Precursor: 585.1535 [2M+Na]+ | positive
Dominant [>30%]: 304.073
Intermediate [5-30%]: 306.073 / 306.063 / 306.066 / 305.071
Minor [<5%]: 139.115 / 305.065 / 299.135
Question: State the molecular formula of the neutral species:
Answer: C14H16ClNO3
Question: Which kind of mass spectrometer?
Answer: Bruker timsTOF Pro 2
Question: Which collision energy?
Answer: 20 eV
